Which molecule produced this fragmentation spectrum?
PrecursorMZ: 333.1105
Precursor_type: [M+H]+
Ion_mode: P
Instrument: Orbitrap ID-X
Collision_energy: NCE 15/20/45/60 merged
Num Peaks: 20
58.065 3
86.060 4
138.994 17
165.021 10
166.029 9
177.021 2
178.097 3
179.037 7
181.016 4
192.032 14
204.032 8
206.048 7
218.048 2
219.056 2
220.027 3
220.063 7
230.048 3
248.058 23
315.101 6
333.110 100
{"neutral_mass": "332.1040", "precursor_ion": "C16H18ClN4O2+", "fragments": "248.058 C12H11ClN3O+; 220.063 C11H11ClN3+; 204.032 C10H7ClN3+; 192.032 C9H7ClN3+; 165.021 C8H6ClN2+", "formula": "C16H17ClN4O2", "rdbe": "10", "groups": "amide, aniline nitrogen, benzene ring, morpholine, aryl chloride", "smiles": "C1CC1NC(=O)C1CN(c2cnc3cc(Cl)ccc3n2)CCO1"}
